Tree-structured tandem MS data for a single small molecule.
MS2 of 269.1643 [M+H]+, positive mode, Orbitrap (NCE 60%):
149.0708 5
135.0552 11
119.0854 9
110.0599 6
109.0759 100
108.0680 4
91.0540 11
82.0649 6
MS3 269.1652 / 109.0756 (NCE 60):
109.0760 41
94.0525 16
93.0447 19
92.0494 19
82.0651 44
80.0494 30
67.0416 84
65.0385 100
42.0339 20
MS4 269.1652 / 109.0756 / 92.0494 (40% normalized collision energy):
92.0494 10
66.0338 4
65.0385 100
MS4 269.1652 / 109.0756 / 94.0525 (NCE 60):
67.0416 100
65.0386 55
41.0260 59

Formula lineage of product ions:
C17H21N2O+, minus C11H12O gives C6H9N2+, minus H3N gives C6H6N+
C17H21N2O+, minus C11H12O gives C6H9N2+, minus CH3 gives C5H6N2+
{"formula": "C17H20N2O", "smiles": "Cc1ccncc1NC(=O)CC(C)(C)c1ccccc1"}
